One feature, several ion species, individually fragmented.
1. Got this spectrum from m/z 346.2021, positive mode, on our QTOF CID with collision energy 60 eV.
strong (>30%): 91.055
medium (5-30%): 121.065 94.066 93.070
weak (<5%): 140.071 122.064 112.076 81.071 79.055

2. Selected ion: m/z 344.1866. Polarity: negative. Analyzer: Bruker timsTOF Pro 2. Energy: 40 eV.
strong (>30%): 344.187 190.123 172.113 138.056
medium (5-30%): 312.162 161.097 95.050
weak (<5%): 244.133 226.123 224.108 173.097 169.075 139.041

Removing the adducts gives 345.1948 from 346.2021 as [M+H]+, 345.1939 from 344.1866 as [M-H]-.
Q: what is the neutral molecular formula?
C20H27NO4
Q: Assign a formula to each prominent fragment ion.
from the [M-H]- precursor, 190.123 C12H16NO-, 172.113 C12H14N-, 161.097 C11H13O-, 138.056 C7H8NO2-, 95.050 C6H7O-
Best-matching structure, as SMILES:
COc1ccccc1C1(CNC(=O)C2CCC(C(=O)O)C2)CCCC1
